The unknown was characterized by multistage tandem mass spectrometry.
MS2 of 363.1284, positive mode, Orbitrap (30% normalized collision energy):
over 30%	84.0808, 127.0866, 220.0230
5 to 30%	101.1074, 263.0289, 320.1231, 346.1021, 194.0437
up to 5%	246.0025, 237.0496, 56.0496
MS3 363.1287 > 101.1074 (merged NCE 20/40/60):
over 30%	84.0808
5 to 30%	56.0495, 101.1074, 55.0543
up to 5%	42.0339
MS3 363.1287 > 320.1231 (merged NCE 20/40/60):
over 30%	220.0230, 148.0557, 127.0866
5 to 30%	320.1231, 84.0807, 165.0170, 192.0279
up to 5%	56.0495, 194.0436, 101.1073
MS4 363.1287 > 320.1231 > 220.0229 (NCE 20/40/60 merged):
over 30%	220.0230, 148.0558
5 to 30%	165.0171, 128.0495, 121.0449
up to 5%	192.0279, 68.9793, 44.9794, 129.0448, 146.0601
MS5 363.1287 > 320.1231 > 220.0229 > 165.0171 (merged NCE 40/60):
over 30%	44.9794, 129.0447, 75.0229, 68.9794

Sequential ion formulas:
C17H20FN4O2S+ -(C12H7FN2O2S)-> C5H13N2+
C17H20FN4O2S+ -(CHNO)-> C16H19FN3OS+ -(C5H12N2)-> C11H7FNOS+ -(C2HNO)-> C9H6FS+
Which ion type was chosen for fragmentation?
[M+H]+
Molecular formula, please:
C17H19FN4O2S
Report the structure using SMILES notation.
NC(=O)Nc1cc(-c2cccc(F)c2)sc1C(=O)NC1CCCNC1
